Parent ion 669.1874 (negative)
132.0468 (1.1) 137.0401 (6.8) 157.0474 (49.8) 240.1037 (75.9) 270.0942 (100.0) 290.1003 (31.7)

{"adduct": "[2M-H]-", "formula": "C17H15F2NO4", "fragments": "290.1003 C16H14F2NO2-; 157.0474 C8H7F2O-", "smiles": "c1(CC(=O)O)cccc(NC(=O)Cc2cccc(OC(F)F)c2)c1", "instrument": "Bruker timsTOF Pro 2", "collision_energy": "40 eV", "ccs": "238.3"}
